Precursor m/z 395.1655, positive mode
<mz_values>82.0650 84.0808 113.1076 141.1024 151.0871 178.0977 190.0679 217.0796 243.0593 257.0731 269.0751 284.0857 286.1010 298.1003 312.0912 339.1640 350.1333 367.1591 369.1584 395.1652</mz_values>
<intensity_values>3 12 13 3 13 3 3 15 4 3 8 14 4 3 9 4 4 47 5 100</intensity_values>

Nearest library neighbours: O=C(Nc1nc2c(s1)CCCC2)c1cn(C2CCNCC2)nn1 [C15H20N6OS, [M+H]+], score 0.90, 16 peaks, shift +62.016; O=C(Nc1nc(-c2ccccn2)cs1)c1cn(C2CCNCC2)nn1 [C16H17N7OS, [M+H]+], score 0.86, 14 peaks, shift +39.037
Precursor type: [M+H]+
Formula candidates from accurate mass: C20H22N6OS (+1.6 ppm), C16H28ClFN4O2S (-5.9 ppm), C21H23N4O2P (+6.0 ppm), C11H23ClF4N8O (-9.4 ppm); 129 CHNOPSFCl formulas within 10 ppm
Best-fit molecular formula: C20H22N6OS
Is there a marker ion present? 84.0808 = tetrahydropyridinium (piperidine type)
Top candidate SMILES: O=C(Nc1nc(-c2ccc3c(c2)CCC3)cs1)c1cn(C2CCNCC2)nn1
MS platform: Bruker timsTOF Pro 2
Collision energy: 20 eV
CCS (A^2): 207.4
